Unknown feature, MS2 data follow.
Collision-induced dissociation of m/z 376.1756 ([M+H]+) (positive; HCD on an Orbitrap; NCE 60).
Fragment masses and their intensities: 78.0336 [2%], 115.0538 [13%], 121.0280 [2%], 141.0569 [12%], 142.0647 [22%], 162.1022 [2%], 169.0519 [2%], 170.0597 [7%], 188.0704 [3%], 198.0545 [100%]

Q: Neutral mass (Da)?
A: 375.1695
Q: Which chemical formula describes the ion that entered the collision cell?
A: C21H22N5O2+
Q: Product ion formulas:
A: 198.0545 C12H8NO2+; 142.0647 C10H8N+; 141.0569 C10H7N+
Q: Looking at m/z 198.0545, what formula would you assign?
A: C12H8NO2+
Q: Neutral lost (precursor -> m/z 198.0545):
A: C9H14N4
Q: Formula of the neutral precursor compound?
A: C21H21N5O2
Q: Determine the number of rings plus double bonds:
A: 14
Q: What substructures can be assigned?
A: amide; aniline nitrogen; benzene ring; pyridine; piperidine; pyrimidine
Q: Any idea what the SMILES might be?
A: Nc1nccc(C2CCCN(C(=O)c3ccc(Oc4cccnc4)cc3)C2)n1
